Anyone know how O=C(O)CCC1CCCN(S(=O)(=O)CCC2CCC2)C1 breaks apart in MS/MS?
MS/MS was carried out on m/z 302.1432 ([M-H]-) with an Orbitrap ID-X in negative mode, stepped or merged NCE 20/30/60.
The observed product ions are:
Low [below 5%]: [145.0325 [C6H9O2S-], 147.0479 [C6H11O2S-]]
Mid [5-30%]: [64.9697 [HO2S-], 176.0745 [C7H14NO2S-], 258.1529 [C13H24NO2S-]]
High [above 30% of base peak]: [63.9619 [O2S-], 156.1025 [C8H14NO2-], 302.1432 [C14H24NO4S-]]
